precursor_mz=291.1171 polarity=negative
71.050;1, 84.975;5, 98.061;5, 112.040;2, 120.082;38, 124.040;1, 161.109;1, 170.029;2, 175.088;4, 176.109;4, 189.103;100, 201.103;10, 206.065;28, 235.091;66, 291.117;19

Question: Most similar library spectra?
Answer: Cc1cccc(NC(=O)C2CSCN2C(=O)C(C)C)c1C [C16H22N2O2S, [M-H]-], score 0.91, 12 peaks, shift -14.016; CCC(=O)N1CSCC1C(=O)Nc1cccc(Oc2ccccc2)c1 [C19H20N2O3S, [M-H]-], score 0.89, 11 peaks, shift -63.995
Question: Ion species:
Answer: [M-H]-
Question: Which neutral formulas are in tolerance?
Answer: C15H20N2O2S (-0.6 ppm), C9H19F3N2O5 (-0.8 ppm), C13H25O3PS (-6.3 ppm), C20H17FO (-6.7 ppm); 31 CHNOPSFCl formulas within 10 ppm
Question: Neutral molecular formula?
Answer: C15H20N2O2S
Question: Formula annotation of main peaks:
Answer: 235.091 C12H15N2OS-; 189.103 C11H13N2O-; 120.082 C8H10N-
Question: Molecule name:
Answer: N-(2,4-dimethylphenyl)-3-propanoyl-1,3-thiazolidine-4-carboxamide
Question: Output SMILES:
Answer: CCC(=O)N1CSCC1C(=O)Nc1ccc(C)cc1C
Question: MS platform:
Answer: Bruker timsTOF Pro 2
Question: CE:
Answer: stepped 20/40/60 eV
Question: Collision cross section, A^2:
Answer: 182.3
